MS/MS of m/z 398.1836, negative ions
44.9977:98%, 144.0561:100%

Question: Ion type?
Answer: [M+HCOO]-
Question: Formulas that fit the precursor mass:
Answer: C19H23N5O2 (+0.6 ppm), C13H29Cl2N7 (-2.1 ppm), C11H27N7O4S (+2.5 ppm), C14H24ClN9 (+3.1 ppm), C17H28N3O3P (-4.1 ppm); 17 CHNOPSFCl formulas within 5 ppm
Question: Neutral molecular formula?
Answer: C19H23N5O2
Question: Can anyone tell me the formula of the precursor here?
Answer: C20H24N5O4-
Question: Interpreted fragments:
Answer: 144.0561 C8H6N3-
Question: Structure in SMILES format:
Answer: O=C(NC1CCN(C2CCCCC2)C1=O)c1ccnc(-c2ncc[nH]2)c1
Question: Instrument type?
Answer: Orbitrap ID-X
Question: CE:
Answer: NCE 60%
